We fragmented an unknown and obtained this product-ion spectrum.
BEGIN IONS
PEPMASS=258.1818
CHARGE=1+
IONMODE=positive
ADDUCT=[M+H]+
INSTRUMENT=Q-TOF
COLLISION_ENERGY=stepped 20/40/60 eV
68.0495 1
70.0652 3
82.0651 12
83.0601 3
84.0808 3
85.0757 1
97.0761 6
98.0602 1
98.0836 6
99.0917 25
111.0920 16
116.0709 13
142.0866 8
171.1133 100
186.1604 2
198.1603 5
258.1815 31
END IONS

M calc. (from [M+H]+): 258.1818 - 1.0073 = 257.1745 Da
3 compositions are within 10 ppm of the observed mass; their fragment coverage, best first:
C12H23N3O3 +2.3 ppm, 95%
C10H20FN7 -7.4 ppm, 32%
C12H23F4N -8.3 ppm, 0%
Fragment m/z 171.1133 (C8H15N2O2+) is derivable from C12H23N3O3 only; C10H20FN7 lacks the atoms for it.
Fragments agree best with C12H23N3O3, which has 3 rings plus double bonds and a +2.3 ppm error.
Observed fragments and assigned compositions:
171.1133 C8H15N2O2+, loss of C4H9NO
116.0709 C5H10NO2+, loss of C7H14N2O
111.0920 C6H11N2+, loss of C6H13NO3
99.0917 C5H11N2+, loss of C7H13NO3
82.0651 C5H8N+, loss of C7H16N2O3
Bond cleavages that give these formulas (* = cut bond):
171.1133 *CN1CCN(C(=O)COC)CC1
99.0917 *CN1CCN(*)CC1
Everything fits COCC(=O)N1CCN(CC(=O)NC(C)C)CC1, a C12H23N3O3 molecule.
